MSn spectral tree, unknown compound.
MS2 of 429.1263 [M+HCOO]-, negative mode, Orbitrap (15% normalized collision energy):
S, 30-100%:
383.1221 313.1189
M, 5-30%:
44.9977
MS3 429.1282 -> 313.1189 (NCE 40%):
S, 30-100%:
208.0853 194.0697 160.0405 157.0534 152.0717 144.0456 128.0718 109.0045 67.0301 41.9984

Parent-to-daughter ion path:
C19H20F3N2O6- -(C2H3F3O2)-> C17H17N2O4-
Q: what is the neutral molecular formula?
C18H19F3N2O4
Deduced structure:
C(=O)(NCC(O)(c1ccccc1)C(F)(F)F)c1coc(C2CCOCC2)n1
